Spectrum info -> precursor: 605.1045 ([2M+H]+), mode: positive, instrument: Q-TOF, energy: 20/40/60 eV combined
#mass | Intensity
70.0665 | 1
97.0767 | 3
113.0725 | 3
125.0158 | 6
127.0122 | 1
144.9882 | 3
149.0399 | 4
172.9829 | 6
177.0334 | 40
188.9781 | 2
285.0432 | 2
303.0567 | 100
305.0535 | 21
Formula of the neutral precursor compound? C12H15ClN2O3S. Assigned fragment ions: 303.0567 C12H16ClN2O3S+, 125.0158 C7H6Cl+, 97.0767 C5H9N2+. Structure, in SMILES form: Cc1cccc(Cl)c1S(=O)(=O)NC1CCCNC1=O.
